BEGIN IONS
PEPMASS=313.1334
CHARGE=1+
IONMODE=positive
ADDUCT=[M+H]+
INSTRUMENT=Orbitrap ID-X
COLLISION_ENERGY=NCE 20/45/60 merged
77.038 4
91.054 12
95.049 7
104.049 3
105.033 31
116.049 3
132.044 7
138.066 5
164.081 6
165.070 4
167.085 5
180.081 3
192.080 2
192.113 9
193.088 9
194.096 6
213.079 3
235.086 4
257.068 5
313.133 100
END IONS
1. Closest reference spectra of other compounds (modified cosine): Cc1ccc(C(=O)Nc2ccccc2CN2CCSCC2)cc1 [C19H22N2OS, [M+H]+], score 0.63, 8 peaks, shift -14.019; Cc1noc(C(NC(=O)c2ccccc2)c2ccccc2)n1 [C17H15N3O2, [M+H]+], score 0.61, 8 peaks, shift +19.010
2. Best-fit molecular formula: C21H16N2O
3. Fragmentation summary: 235.086 C15H11N2O+, 77.038 C6H5+
4. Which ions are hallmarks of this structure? 77.038 = phenyl
5. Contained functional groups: benzene ring, imidazole
6. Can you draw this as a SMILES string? O=c1n(-c2ccccc2)cc(-c2ccccc2)n1-c1ccccc1
